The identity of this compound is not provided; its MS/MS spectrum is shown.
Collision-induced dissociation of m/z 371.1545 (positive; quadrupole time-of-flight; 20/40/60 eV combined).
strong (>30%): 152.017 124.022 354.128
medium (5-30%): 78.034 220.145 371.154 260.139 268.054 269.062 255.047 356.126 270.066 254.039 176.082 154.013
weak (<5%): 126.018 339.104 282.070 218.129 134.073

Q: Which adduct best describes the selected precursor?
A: [M+H]+
Q: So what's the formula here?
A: C19H22N4O2S
Q: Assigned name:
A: N-{3-cyano-4,5-dimethyl-1-[(oxolan-2-yl)methyl]-1H-pyrrol-2-yl}-2-(pyridin-2-ylsulfanyl)acetamide
Q: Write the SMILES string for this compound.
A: Cc1c(C#N)c(NC(=O)CSc2ccccn2)n(CC2CCCO2)c1C
